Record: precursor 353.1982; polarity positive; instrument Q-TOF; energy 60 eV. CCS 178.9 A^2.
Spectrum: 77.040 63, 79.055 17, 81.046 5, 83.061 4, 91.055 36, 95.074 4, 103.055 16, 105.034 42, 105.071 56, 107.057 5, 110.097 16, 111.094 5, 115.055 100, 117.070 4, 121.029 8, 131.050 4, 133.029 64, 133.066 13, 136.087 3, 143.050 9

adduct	[M+H]+
formula	C20H24N4O2
name	1-(2-cyclopropoxybenzoyl)-N-methyl-N-[(pyrimidin-2-yl)methyl]pyrrolidin-3-amine
smiles	CN(Cc1ncccn1)C1CCN(C(=O)c2ccccc2OC2CC2)C1
